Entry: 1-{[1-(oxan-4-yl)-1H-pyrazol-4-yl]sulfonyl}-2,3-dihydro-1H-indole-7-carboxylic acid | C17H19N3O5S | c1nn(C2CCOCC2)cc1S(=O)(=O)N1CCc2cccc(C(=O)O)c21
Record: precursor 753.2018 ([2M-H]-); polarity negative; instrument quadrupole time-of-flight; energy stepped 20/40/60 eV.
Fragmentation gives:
<mz>376.0971 332.1074 305.0963 268.1455 215.0495 151.0874</mz>
<intensity>1.000 0.834 0.026 0.080 0.242 0.037</intensity>
<label>"C17H18N3O5S-" "C16H18N3O3S-" "" "" "C8H11N2O3S-" "C8H11N2O-"</label>
Ion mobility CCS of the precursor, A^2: 256.1
